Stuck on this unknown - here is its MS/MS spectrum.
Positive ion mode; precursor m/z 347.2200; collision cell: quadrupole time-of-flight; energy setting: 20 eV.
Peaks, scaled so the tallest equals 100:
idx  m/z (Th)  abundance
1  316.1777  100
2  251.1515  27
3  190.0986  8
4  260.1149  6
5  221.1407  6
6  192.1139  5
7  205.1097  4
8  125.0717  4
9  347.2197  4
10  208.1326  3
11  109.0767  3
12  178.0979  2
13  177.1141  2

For [M+H]+ the neutral molecule weighs 347.2200 - 1.0073 = 346.2127.
Accurate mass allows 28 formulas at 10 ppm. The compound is C17H26N6O2 (+2.9 ppm, 8 rings plus double bonds).
Peak-by-peak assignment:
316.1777 C16H22N5O2+, loss of methylamine (CH5N)
260.1149 C12H14N5O2+, loss of C5H13N
251.1515 C12H19N4O2+, loss of C5H8N2
221.1407 C11H17N4O+, loss of C6H10N2O
205.1097 C10H13N4O+, loss of C7H14N2O
192.1139 C10H14N3O+, loss of C7H13N3O
190.0986 C10H12N3O+, loss of C7H15N3O
125.0717 C6H9N2O+, loss of C11H18N4O
Observed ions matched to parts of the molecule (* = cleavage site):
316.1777 *C(=O)CC(NCc1nc(CCCC)no1)C(*)c1cnn(C)c1C
251.1515 *C1C(NCc2nc(CCCC)no2)CC(=O)N1C
221.1407 *CNC1CC(=O)N(C)C1c1cnn(C)c1C
205.1097 *NC1CC(=O)N(C)C1c1cnn(C)c1C
Formula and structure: C17H26N6O2; CCCCc1noc(CNC2CC(=O)N(C)C2c2cnn(C)c2C)n1
